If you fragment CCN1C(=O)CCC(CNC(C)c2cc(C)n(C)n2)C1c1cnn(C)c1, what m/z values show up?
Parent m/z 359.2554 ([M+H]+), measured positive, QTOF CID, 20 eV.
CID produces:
123.092 <999> <C7H11N2+>;
208.145 <434> <C11H18N3O+>;
152.119 <141> <C8H14N3+>;
220.145 <113> <C12H18N3O+>;
359.255 <48> <C19H31N6O+>;
237.172 <40> <C12H21N4O+>
